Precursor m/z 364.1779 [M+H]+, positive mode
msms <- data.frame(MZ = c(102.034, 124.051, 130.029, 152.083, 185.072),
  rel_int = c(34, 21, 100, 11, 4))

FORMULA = C20H21N5O2
FRAGMENTS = 185.072 C11H9N2O+; 152.083 C7H10N3O+; 130.029 C8H4NO+; 124.051 C5H6N3O+; 102.034 C7H4N+
SMILES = N#Cc1ccccc1C(=O)N1CCCC(n2ncc(N3CCC3)cc2=O)C1
NAME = 2-{3-[4-(azetidin-1-yl)-6-oxo-1,6-dihydropyridazin-1-yl]piperidine-1-carbonyl}benzonitrile
INSTRUMENT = Bruker timsTOF Pro 2
COLLISION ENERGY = 60 eV
CCS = 180.4
